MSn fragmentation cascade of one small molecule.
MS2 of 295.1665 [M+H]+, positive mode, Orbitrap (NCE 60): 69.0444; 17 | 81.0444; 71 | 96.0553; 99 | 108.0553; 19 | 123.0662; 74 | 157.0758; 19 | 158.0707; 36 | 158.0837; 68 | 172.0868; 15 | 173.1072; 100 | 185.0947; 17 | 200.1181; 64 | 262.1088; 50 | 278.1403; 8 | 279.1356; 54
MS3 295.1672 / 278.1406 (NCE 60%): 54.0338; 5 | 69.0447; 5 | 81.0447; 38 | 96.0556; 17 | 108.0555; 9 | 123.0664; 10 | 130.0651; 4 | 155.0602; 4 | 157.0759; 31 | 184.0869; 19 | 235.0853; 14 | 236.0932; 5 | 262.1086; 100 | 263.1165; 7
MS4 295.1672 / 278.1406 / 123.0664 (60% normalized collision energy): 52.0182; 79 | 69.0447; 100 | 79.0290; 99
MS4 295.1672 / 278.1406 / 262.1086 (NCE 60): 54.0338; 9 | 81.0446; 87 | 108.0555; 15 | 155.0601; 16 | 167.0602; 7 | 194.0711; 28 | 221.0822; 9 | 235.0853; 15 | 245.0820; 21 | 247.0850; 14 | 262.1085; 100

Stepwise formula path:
C16H19N6+, minus H3N gives C16H16N5+, minus C11H9N gives C5H7N4+
C16H19N6+, minus H3N gives C16H16N5+, minus CH4 gives C15H12N5+
FORMULA	C16H18N6
SMILES	CC(C)c1ccc2ncnc(NCc3nccc(N)n3)c2c1
